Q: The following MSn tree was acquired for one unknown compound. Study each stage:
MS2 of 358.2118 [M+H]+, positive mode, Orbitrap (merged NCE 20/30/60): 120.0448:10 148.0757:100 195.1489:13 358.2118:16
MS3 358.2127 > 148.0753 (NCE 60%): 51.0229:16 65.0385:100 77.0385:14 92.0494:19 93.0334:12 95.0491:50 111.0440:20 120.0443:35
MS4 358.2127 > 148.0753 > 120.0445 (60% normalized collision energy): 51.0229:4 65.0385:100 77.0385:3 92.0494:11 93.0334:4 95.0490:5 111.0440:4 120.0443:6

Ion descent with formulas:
C20H28N3O3+ -(C11H18N2O2)-> C9H10NO+ -(C2H4)-> C7H6NO+
FORMULA: C20H27N3O3
SMILES: O=C(CN1CCOc2ccccc21)N1CCC(C(=O)N2CCCC2)CC1
